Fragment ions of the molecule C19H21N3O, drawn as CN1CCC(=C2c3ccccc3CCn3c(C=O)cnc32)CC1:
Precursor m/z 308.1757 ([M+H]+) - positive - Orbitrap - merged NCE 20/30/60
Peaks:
strong (>30%): 265.1339 277.1340 308.1761
medium (5-30%): 44.0494 234.0789 235.0868 249.1024 250.1102 261.1025 262.1103 275.1185
weak (<5%): 69.0697 141.0696 154.0774 169.1011 221.1077 236.0945 260.0945 263.1182
